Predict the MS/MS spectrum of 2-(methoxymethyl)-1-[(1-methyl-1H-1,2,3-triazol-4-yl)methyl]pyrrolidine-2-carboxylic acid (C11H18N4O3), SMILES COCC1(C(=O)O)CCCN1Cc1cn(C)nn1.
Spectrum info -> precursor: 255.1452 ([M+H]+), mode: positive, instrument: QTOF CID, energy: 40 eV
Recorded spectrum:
68.050 <185> <C4H6N+>
80.050 <81> <C5H6N+>
82.066 <599> <C5H8N+>
85.065 <88> <C5H9O+>
86.061 <49> <C4H8NO+>
96.081 <118> <C6H10N+>
98.060 <130> <C5H8NO+>
100.076 <60> <C5H10NO+>
108.081 <59> <C7H10N+>
110.061 <148> <C6H8NO+>
113.084 <65> <C4H9N4+>
114.092 <999> <C6H12NO+>
120.081 <160>
128.071 <205> <C6H10NO2+>
135.092 <50>
137.108 <57>
